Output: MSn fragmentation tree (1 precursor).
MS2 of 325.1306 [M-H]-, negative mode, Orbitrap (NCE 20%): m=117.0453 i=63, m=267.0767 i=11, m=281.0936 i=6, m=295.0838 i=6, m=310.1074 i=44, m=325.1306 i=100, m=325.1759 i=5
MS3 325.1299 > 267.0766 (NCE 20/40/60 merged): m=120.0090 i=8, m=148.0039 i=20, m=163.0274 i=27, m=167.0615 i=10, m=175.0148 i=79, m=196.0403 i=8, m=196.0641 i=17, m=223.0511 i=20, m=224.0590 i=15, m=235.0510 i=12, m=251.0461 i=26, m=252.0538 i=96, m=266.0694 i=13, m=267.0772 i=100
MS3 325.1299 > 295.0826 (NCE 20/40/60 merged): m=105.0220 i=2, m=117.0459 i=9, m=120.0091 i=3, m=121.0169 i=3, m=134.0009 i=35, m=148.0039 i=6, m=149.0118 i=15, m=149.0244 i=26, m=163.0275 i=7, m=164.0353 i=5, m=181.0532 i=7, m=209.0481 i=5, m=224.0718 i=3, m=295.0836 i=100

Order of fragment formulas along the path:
C17H17N4O3- -(C2H6N2)-> C15H11N2O3-
C17H17N4O3- -(C2H6)-> C15H11N4O3-
Formula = C17H18N4O3
Smiles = COc1cc(-c2nnn(-c3ccccc3)c2N)cc(OC)c1OC
